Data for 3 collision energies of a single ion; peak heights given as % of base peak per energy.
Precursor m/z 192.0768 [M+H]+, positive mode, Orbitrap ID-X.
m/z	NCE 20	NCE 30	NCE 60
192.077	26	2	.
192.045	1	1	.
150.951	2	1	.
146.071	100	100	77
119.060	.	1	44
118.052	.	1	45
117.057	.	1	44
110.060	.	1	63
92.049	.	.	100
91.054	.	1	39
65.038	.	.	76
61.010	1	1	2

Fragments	146.071 C8H8N3+
Formula	C9H9N3O2
Smiles	c1(C)nn(CC(=O)O)c2ncccc12
